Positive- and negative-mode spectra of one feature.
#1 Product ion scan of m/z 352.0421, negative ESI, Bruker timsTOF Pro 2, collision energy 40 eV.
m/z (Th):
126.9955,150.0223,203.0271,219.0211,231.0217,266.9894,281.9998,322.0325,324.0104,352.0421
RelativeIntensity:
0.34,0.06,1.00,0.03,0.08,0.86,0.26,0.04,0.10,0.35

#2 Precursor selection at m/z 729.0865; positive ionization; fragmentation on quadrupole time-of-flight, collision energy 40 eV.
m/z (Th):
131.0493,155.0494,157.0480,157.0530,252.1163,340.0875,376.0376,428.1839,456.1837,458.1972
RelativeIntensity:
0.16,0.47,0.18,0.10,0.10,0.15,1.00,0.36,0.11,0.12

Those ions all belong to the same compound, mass 353.0494 from 352.0421 as [M-H]-, 353.0486 from 729.0865 as [2M+Na]+.
Top-ranked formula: C16H16ClNO4S. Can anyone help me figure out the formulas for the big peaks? from the [2M+Na]+ precursor, 376.0376 C16H16ClNNaO4S+. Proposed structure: O=S(=O)(NC1CCOC1)c1ccc(Oc2ccccc2Cl)cc1.
